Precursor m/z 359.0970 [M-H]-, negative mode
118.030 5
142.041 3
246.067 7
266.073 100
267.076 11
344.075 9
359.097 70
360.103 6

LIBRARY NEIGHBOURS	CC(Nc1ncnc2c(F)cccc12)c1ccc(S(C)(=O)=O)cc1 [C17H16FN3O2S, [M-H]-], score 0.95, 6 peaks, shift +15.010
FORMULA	C17H17FN4O2S
SMILES	CNS(=O)(=O)c1ccc(C(C)Nc2ncnc3c(F)cccc23)cc1
INSTRUMENT	Bruker timsTOF Pro 2
COLLISION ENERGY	stepped 20/40/60 eV
CCS	190.3
